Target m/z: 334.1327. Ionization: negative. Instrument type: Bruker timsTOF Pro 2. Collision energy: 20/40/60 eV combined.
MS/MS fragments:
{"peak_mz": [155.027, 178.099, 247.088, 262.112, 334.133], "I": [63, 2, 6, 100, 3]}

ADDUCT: [M-H]-
FORMULA: C17H22ClN3O2
SMILES: c1c(OC(C)C(=O)Nc2c(C)nn(C)c2C)cc(C)c(Cl)c1C
